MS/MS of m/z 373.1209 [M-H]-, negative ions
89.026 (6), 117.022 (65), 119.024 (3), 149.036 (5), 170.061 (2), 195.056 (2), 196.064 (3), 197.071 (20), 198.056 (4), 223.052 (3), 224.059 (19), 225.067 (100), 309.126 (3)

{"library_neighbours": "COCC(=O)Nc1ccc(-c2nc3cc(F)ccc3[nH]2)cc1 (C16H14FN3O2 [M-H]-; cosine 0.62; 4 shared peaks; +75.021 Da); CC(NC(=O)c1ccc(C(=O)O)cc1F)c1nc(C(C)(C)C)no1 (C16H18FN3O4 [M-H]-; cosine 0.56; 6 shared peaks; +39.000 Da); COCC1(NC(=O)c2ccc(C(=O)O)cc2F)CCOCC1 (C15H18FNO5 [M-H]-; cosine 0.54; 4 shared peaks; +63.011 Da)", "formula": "C19H19FN2O5", "precursor_ion": "C19H18FN2O5-", "fragments": "225.067 C13H9N2O2-, 197.071 C12H9N2O-, 149.036 C7H5N2O2-", "groups": "carboxylic acid, amide, benzene ring, pyridine, aryl fluoride", "smiles": "O=C(O)c1ccc(C(=O)NCc2ccnc(OC3CCOCC3)c2)c(F)c1", "instrument": "Bruker timsTOF Pro 2", "collision_energy": "40 eV", "ccs": "231.0"}
